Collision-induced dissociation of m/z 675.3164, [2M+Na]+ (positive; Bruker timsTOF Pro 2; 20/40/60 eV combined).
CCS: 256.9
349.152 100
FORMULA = C19H22N2O3
